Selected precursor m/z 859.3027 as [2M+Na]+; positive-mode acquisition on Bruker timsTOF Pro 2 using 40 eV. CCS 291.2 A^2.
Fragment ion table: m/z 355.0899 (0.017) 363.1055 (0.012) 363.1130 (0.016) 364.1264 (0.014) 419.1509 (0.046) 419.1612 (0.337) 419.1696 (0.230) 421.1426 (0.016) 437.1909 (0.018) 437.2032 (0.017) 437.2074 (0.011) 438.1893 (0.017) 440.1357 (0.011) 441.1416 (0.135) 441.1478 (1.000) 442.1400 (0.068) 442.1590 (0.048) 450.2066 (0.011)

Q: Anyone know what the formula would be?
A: C21H26N2O5S
